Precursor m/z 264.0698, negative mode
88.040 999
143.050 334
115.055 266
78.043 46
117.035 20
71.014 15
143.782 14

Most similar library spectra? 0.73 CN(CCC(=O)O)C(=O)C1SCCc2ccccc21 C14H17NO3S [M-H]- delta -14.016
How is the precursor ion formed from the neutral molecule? [M-H]-
Formulas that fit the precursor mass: C13H15NO3S (-0.7 ppm), C9H14F2N3O2P (-7.9 ppm), C10H14ClF2N3O (-8.6 ppm); 20 CHNOPSFCl formulas within 10 ppm
Molecular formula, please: C13H15NO3S
Interpreted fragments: 143.050 C10H7O-, 115.055 C9H7-, 88.040 C3H6NO2-
Structure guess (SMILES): CC(NC(=O)C1SCCc2ccccc21)C(=O)O
Instrument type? Bruker timsTOF Pro 2
Collision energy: 60 eV
Collision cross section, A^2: 164.3
